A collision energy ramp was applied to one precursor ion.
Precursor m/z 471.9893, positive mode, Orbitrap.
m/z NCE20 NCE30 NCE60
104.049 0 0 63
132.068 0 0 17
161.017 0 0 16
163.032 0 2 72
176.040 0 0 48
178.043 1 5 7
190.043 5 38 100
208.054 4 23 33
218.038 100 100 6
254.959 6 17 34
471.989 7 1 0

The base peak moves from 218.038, C10H8N3OS+, at the lowest energy to 190.043, C9H8N3S+, at the highest.
ADDUCT	[M+H]+
FRAGMENTS	254.959 C9H8BrN2S+, 218.038 C10H8N3OS+, 190.043 C9H8N3S+, 176.040 C9H8N2S+, 161.017 C8H5N2S+
FORMULA	C19H14BrN5OS2
SMILES	O=C(CSc1ncn(-c2ccccc2)n1)Nc1nc(-c2ccc(Br)cc2)cs1
